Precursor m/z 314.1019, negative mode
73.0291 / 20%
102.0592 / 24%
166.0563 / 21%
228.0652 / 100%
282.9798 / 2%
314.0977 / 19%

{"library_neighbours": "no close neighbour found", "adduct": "[M-H]-", "formula": "C15H16F3NO3", "fragments": "228.0652 C11H9F3NO-; 73.0291 C3H5O2-", "smiles": "CC(CNC(=O)C1CC1c1ccc(C(F)(F)F)cc1)C(=O)O", "instrument": "Bruker timsTOF Pro 2", "collision_energy": "40 eV", "ccs": "180.5"}
